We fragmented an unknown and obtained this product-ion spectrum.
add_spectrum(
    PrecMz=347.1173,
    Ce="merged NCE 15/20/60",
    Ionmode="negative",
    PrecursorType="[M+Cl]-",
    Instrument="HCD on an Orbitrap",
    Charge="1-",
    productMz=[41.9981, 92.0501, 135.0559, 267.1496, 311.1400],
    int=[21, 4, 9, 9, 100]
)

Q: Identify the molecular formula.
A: C18H20N2O3
Q: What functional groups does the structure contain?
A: carboxylic acid; amide; benzene ring; pyridine
Q: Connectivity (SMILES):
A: N(Cc1ccc(C(C)C)cc1)C(=O)c1cc(C(=O)O)cnc1C
